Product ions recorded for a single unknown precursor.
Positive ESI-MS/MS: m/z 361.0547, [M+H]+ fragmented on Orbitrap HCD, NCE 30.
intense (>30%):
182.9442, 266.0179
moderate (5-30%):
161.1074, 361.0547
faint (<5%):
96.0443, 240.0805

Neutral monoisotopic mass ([M+H]+): 361.0547 - 1.0073 = 360.0474 Da
Elemental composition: C17H17BrN2O2, +0.2 ppm, RDBE 10.
Going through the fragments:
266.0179 C12H13BrNO+, loss of C5H5NO
182.9442 C7H4BrO+, loss of C10H14N2O
161.1074 C10H13N2+, loss of C7H5BrO2
96.0443 C5H6NO+, loss of C12H12BrNO
It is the C17H17BrN2O2 compound drawn as c1ccc(C(=O)N2CCC(COc3ccccn3)C2)c(Br)c1.
